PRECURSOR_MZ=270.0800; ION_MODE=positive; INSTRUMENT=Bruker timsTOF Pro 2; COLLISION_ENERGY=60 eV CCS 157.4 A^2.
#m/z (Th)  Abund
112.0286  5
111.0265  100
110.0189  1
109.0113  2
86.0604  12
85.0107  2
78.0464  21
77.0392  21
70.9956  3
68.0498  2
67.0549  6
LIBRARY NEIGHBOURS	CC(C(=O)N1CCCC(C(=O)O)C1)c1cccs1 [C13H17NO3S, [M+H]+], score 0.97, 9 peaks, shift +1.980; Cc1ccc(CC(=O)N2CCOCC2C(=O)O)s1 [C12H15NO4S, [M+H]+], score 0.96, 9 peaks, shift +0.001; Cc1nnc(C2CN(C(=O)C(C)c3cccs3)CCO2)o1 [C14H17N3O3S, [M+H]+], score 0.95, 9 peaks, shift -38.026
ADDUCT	[M+H]+
NEUTRAL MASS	269.0722
FORMULA	C12H15NO4S
FRAGMENTS	111.0265 C6H7S+; 86.0604 C4H8NO+
SMILES	Cc1ccc(CC(=O)N2CCOC(C(=O)O)C2)s1
NAME	4-[2-(5-methylthiophen-2-yl)acetyl]morpholine-2-carboxylic acid
